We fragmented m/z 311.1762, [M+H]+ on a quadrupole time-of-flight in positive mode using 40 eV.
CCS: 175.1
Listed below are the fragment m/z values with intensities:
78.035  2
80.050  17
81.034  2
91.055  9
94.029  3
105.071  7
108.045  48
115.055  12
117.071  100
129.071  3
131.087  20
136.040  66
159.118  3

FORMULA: C19H22N2O2
GROUPS: amide; benzene ring
SMILES: O=C(NCC1CCc2ccccc2CC1)c1ncoc1C1CC1
NAME: 5-cyclopropyl-N-({6,7,8,9-tetrahydro-5H-benzo[7]annulen-7-yl}methyl)-1,3-oxazole-4-carboxamide
